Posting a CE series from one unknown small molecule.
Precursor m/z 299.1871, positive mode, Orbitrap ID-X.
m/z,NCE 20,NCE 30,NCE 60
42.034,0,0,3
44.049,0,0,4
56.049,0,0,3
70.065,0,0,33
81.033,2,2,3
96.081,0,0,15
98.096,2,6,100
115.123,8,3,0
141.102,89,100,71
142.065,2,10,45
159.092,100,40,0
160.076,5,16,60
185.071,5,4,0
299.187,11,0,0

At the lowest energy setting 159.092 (C10H11N2+) is the base peak; at the highest, 98.096 (C6H12N+) is.
- Which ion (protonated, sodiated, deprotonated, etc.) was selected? [M+H]+
- Assign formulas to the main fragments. 159.092 C10H11N2+; 142.065 C10H8N+; 141.102 C7H13N2O+; 98.096 C6H12N+; 96.081 C6H10N+; 70.065 C4H8N+
- So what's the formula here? C17H22N4O
- Output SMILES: CN1CCCC1CNC(=O)NCc1cccc2cccnc12
